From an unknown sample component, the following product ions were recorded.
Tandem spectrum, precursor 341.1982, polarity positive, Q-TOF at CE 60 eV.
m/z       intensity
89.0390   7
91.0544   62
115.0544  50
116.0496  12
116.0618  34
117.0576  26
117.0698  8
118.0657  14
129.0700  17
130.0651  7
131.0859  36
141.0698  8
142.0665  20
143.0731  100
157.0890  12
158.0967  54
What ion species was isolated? [M+H]+. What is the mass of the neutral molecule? 340.1899. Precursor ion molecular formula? C19H25N4O2+. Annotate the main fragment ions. 158.0967 C11H12N+; 143.0731 C10H9N+; 91.0544 C7H7+. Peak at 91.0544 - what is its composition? C7H7+. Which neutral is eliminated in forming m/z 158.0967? C8H13N3O2. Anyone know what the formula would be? C19H24N4O2. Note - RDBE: 10. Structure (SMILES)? Cn1cc(OC2CN(Cc3ccccc3C(C)(C)C#N)CC2O)cn1.
